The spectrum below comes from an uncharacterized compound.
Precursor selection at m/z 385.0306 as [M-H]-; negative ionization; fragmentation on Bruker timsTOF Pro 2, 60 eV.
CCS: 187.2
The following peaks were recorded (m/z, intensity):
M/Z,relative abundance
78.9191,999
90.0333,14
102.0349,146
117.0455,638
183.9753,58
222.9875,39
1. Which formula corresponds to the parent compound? C17H15BrN4O2
2. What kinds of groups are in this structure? amide; benzene ring; pyridine; pyrazole; aryl bromide
3. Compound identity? N-(4-bromo-2-methylphenyl)-2-({pyrazolo[1,5-a]pyridin-3-yl}formamido)acetamide
4. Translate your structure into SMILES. c1c(Br)ccc(NC(=O)CNC(=O)c2cnn3ccccc23)c1C
